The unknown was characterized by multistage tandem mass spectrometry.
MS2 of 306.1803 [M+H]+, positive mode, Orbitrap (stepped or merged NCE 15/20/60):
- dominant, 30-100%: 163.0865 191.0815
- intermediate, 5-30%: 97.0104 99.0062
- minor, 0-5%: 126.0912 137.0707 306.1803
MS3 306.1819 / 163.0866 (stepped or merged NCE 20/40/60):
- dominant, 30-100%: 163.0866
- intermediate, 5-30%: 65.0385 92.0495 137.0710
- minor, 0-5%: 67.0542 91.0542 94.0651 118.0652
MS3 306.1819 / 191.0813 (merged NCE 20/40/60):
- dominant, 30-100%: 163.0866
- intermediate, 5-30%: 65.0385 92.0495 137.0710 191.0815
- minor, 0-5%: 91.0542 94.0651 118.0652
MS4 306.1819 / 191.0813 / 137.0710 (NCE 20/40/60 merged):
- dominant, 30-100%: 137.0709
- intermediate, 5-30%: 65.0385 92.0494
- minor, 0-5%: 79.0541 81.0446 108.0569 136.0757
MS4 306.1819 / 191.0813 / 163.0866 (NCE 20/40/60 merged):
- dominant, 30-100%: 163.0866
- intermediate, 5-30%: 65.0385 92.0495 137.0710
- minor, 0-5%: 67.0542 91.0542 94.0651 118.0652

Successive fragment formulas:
C16H24N3O3+, minus C7H13NO2 gives C9H11N2O+
C16H24N3O3+, minus C6H13NO gives C10H11N2O2+, minus C3H2O gives C7H9N2O+
C16H24N3O3+, minus C6H13NO gives C10H11N2O2+, minus CO gives C9H11N2O+
- Formula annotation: C16H23N3O3
- Write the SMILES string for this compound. CC(C(=O)NCC1CCOCC1)n1nc2c(cc1=O)CCC2
